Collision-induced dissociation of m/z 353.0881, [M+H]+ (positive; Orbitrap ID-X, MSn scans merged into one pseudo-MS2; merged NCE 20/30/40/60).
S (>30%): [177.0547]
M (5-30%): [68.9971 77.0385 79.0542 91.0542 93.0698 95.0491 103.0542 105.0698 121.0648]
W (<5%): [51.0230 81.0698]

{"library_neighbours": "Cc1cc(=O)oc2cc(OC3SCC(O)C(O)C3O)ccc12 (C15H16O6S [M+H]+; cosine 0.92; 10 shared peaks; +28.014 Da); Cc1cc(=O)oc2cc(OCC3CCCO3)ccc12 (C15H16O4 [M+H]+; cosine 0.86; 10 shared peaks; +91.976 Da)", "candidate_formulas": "C13H8F4N8 (+0.1 ppm), C10H12N10O3S (-1.8 ppm), C12H21ClF3O4P (-2.8 ppm), C16H16O9 (+4.0 ppm); 58 CHNOPSFCl formulas within 5 ppm", "formula": "C16H16O9", "precursor_ion": "C16H17O9+", "fragments": "177.0547 C10H9O3+; 103.0542 C8H7+; 77.0385 C6H5+", "class": "Coumarin glycosides", "name": "4-Methylumbelliferylglucuronide", "smiles": "Cc1cc(=O)oc2cc(OC3OC(C(=O)O)C(O)C(O)C3O)ccc12"}
